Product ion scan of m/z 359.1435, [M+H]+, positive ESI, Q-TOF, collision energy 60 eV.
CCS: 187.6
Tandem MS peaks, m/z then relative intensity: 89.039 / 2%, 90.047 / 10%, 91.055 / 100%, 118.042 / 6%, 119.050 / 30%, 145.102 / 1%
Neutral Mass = 358.1351
Formula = C19H22N2O3S
Smiles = NS(=O)(=O)Cc1cccc(C(=O)N2CCC(c3ccccc3)CC2)c1
